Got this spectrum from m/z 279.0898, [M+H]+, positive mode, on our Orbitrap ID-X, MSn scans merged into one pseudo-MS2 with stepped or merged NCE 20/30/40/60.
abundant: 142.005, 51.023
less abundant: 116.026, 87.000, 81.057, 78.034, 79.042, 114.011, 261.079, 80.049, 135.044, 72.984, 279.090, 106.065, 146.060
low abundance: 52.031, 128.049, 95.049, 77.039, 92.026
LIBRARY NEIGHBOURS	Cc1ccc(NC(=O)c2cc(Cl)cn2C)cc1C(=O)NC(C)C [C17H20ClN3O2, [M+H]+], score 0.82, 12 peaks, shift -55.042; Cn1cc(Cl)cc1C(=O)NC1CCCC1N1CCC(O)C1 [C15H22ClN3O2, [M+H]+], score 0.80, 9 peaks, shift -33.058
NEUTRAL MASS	278.0822
FORMULA	C14H15ClN2O2
FRAGMENTS	261.079 C14H14ClN2O+, 142.005 C6H5ClNO+, 116.026 C5H7ClN+, 114.011 C5H5ClN+, 81.057 C5H7N+, 80.049 C5H6N+, 79.042 C5H5N+, 78.034 C5H4N+
DIAGNOSTIC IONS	77.039 = phenyl
SMILES	Cn1cc(Cl)cc1C(=O)Nc1ccc(CCO)cc1
